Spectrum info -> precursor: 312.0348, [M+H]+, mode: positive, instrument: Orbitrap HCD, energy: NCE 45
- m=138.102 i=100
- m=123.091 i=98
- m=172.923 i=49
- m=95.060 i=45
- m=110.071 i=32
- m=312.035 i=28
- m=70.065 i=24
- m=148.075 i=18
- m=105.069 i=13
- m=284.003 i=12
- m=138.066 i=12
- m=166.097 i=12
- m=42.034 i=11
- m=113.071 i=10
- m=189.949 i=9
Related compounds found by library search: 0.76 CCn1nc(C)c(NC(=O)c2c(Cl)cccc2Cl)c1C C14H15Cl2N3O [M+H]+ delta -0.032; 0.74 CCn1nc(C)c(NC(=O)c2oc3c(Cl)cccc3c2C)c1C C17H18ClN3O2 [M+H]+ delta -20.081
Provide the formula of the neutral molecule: C12H14BrN3O2
Groups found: amide; furan; pyrazole; aryl bromide
Structure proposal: CCn1nc(C)c(NC(=O)c2ccc(Br)o2)c1C
